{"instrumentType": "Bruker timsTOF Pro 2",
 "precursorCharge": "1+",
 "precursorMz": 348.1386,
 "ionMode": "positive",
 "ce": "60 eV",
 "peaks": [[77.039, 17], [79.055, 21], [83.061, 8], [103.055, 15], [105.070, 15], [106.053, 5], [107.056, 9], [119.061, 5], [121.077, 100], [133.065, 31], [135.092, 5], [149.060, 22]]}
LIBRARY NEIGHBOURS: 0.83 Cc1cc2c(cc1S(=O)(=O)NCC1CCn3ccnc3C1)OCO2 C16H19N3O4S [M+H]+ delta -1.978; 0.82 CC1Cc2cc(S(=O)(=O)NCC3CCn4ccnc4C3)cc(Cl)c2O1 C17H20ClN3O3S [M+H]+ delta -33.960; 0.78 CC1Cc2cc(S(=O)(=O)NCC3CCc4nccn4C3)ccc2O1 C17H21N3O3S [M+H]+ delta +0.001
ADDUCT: [M+H]+
NEUTRAL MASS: 347.1304
CANDIDATE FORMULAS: C11H27Cl2N5OS (0.0 ppm), C17H21N3O3S (+2.8 ppm), C14H25N3O3S2 (-6.9 ppm), C12H19F2N7OS (-7.7 ppm); 72 CHNOPSFCl formulas within 10 ppm
FORMULA: C17H21N3O3S
GROUPS: sulfonamide, benzene ring, imidazole
SMILES: C1c2nccn2CCC1CNS(=O)(=O)c1ccc2c(c1)CC(C)O2
